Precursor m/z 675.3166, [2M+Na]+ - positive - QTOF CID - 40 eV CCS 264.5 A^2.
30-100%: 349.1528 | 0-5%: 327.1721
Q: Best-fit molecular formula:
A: C19H22N2O3
Q: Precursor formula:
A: C38H44N4NaO6+
Q: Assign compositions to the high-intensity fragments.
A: 349.1528 C19H22N2NaO3+
